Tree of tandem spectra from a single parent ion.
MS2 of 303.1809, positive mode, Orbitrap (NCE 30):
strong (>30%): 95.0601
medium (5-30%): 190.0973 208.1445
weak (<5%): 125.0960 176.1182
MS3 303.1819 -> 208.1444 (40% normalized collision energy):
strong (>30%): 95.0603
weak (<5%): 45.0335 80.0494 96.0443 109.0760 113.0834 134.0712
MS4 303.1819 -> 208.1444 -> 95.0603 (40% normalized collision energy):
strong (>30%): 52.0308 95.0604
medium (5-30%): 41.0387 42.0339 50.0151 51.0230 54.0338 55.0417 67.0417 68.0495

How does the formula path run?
C16H23N4O2+ -(C5H5NO)-> C11H18N3O+ -(C6H11NO)-> C5H7N2+
ADDUCT	[M+H]+
FORMULA	C16H22N4O2
SMILES	COC1CC(COc2cccnc2)N(Cc2ccnn2C)C1
